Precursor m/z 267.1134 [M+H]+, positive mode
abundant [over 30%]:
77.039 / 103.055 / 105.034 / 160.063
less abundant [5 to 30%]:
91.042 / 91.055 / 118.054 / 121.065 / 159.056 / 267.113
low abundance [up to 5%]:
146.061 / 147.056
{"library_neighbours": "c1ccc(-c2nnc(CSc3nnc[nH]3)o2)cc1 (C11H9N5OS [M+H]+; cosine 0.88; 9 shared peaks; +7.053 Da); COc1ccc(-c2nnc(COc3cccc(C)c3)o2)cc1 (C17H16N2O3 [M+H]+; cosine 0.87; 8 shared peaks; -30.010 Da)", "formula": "C16H14N2O2", "precursor_ion": "C16H15N2O2+", "fragments": "160.063 C9H8N2O+, 159.056 C9H7N2O+, 121.065 C8H9O+, 118.054 C7H6N2+, 105.034 C7H5O+, 103.055 C8H7+, 91.055 C7H7+, 77.039 C6H5+", "diagnostic_ions": "77.039 = phenyl", "smiles": "Cc1cccc(OCc2nnc(-c3ccccc3)o2)c1", "name": "2-[(3-methylphenoxy)methyl]-5-phenyl-1,3,4-oxadiazole", "instrument": "Bruker timsTOF Pro 2", "collision_energy": "stepped 20/40/60 eV", "ccs": "167.3"}
